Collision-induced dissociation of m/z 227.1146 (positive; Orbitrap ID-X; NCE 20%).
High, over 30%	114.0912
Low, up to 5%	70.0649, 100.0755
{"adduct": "[M+H]+", "formula": "C9H14N4O3", "smiles": "O=[N+]([O-])c1cncn1CCN1CCOCC1", "name": "Nimorazole"}
